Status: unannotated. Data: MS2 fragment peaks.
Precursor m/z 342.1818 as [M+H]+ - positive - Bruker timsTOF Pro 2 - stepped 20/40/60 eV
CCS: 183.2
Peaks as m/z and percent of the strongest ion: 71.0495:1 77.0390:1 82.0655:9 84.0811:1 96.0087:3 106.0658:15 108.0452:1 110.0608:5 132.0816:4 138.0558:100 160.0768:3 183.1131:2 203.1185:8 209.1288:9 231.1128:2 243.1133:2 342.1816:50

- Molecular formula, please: C19H23N3O3
- Structure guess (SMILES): CCN(C(=O)c1ncoc1C(C)C)C1CCN(c2ccccc2)C1=O
